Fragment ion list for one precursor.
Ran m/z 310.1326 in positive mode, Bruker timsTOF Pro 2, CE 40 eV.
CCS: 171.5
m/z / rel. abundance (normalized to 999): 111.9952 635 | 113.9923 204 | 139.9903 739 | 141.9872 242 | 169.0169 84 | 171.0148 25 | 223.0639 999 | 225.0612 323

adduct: [M+H]+
neutral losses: C4H9NO (morpholine) to 223.0639
formula: C15H20ClN3O2
groups: amide; tertiary amine; pyridine; morpholine; pyrrolidine; aryl chloride
smiles: n1cc(Cl)ccc1C(=O)N1CCCC1CN1CCOCC1
name: 4-{[1-(5-chloropyridine-2-carbonyl)pyrrolidin-2-yl]methyl}morpholine
